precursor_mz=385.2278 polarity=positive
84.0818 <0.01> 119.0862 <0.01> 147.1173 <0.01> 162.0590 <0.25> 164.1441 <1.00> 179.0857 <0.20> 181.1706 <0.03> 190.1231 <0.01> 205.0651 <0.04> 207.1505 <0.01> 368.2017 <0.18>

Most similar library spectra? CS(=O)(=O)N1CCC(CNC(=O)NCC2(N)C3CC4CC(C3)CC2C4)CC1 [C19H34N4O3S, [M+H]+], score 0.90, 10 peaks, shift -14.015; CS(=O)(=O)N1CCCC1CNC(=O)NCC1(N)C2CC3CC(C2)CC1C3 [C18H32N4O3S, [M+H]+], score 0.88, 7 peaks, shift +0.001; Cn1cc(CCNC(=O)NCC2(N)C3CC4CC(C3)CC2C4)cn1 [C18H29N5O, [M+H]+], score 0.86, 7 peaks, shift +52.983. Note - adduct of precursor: [M+H]+. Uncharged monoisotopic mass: 384.2195. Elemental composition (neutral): C18H32N4O3S. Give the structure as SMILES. CS(=O)(=O)N1CCCC(NC(=O)NCC2(N)C3CC4CC(C3)CC2C4)C1. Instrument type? Bruker timsTOF Pro 2. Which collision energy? 40 eV. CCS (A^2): 184.3.
